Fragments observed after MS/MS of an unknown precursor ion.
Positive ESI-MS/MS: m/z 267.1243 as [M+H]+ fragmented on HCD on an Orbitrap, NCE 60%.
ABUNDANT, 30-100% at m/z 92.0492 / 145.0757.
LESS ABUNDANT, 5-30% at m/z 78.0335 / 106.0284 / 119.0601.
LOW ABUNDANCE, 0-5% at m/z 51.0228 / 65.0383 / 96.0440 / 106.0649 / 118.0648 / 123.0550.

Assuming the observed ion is [M+H]+, M is 267.1243 - 1.0073 = 266.1170 Da.
Entry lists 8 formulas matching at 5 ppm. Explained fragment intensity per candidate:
C7H16ClFN8 -0.1 ppm, 62%
C15H14N4O +1.0 ppm, 100%
C12H15FN4O2 -3.3 ppm, 100%
C7H18N6O3S +3.4 ppm, 4%
Tied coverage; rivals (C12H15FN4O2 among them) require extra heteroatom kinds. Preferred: C15H14N4O, +1.0 ppm, RDBE 11.
Fragment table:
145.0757 C9H9N2+, loss of C6H6N2O
119.0601 C7H7N2+, loss of C8H8N2O
106.0284 C6H4NO+, loss of C9H11N3
78.0335 C5H4N+, loss of C10H11N3O
Correct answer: CC(NC(=O)c1cccnc1)c1nc2ccccc2[nH]1 with formula C15H14N4O
